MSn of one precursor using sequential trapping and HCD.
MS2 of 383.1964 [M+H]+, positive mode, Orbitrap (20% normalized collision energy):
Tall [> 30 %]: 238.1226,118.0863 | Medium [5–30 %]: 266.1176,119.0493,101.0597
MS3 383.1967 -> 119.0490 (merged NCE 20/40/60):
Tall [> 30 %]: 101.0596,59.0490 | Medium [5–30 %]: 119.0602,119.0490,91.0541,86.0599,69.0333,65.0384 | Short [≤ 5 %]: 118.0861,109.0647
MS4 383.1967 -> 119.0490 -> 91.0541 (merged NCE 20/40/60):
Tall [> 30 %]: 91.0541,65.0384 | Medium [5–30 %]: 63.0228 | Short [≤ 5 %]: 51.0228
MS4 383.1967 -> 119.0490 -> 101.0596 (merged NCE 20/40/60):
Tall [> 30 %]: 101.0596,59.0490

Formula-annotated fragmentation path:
C22H27N2O4+ -(C14H20N2O3)-> C8H7O+ -(CO)-> C7H7+
Empirical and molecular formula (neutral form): C22H26N2O4
Proposed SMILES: COC(=O)CCCNC(=O)C(Cc1ccccc1)NC(=O)c1ccc(C)cc1
